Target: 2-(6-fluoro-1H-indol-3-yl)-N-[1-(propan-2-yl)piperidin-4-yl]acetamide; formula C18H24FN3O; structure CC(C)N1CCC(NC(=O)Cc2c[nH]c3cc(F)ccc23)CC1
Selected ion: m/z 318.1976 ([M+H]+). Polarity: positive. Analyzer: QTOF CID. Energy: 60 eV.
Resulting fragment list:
84.0810 9 C5H10N+
101.0386 7 C8H5+
126.1282 6 C8H16N+
128.0501 11
146.0402 3 C9H5FN+
148.0561 100 C9H7FN+
Collision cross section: 177.6
